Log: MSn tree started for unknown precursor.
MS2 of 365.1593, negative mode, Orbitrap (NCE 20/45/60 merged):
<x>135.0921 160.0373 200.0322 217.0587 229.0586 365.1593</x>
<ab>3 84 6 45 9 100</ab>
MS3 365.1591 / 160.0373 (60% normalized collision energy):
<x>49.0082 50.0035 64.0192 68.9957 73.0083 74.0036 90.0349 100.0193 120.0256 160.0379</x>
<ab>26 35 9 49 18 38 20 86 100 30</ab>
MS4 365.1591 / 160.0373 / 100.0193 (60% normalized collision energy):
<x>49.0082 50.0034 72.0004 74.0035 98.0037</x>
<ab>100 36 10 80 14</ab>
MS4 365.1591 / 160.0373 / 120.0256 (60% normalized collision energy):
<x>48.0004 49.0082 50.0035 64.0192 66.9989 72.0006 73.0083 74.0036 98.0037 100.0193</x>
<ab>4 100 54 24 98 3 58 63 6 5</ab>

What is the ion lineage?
C18H20F3N4O-, minus C11H15N3O gives C7H5F3N-, minus F3H3 gives C7H2N-
C18H20F3N4O-, minus C11H15N3O gives C7H5F3N-, minus F2H2 gives C7H3FN-
adduct: [M-H]-
formula: C18H21F3N4O
smiles: Cn1nccc1C1CCCN(CC(=O)Nc2cccc(C(F)(F)F)c2)C1
